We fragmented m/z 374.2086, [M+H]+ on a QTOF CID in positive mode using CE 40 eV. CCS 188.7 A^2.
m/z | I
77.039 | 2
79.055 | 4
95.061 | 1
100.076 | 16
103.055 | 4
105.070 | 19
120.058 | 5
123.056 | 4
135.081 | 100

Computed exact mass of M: 373.2002. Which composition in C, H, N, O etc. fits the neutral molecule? C20H27N3O4. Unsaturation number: 9. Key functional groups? amide; methoxy; benzene ring. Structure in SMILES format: COc1cccc(C(C)C(=O)NC2(c3nc(C(C)C)no3)CCOCC2)c1.
